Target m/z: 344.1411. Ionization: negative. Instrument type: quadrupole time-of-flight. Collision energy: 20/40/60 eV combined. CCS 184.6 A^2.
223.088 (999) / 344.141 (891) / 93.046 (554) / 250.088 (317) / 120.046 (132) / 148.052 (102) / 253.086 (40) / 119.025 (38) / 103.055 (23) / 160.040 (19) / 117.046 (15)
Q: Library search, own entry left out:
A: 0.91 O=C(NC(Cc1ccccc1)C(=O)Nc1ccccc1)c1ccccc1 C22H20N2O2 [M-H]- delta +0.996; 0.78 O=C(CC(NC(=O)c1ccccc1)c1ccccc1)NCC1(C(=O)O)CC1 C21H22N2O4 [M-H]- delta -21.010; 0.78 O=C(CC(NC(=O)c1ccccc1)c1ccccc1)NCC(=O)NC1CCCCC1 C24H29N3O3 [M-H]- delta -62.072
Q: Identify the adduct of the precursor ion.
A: [M-H]-
Q: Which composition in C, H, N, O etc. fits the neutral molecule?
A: C21H19N3O2
Q: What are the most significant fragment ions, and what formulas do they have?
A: 250.088 C16H12NO2-; 223.088 C14H11N2O-; 93.046 C5H5N2-
Q: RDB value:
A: 14
Q: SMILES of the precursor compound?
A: O=C(NC(Cc1ccccc1)C(=O)Nc1cccnc1)c1ccccc1
